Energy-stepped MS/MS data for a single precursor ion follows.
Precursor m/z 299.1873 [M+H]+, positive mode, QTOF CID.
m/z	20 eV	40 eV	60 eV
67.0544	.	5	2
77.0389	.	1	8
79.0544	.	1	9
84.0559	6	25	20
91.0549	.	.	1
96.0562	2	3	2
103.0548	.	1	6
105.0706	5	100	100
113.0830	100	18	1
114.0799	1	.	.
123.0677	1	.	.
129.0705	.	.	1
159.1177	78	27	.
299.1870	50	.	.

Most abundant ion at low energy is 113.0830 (C4H9N4+); at high energy it is 105.0706 (C8H9+).
Q: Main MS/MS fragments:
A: 159.1177 C12H15+, 113.0830 C4H9N4+, 105.0706 C8H9+, 84.0559 C3H6N3+
Q: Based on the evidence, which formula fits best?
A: C17H22N4O
Q: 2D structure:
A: Cc1cccc(C2(C(=O)NCc3nncn3C)CCCC2)c1
